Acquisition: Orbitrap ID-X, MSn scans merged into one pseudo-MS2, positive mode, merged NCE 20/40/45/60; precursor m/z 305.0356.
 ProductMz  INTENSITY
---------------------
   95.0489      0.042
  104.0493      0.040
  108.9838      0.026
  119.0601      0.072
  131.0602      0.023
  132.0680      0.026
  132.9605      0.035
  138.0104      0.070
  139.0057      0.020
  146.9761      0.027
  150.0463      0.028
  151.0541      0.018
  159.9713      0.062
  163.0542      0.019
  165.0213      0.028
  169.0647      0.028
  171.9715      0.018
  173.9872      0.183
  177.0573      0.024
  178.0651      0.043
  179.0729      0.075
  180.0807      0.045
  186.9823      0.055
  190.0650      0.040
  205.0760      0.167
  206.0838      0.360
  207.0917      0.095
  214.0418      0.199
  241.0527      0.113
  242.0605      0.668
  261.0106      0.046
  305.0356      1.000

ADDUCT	[M+H]+
FORMULA	C14H10Cl2N4
SMILES	Nc1c(-c2ccc(Cl)cc2Cl)nnn1-c1ccccc1
NAME	4-(2,4-dichlorophenyl)-1-phenyl-1H-1,2,3-triazol-5-amine
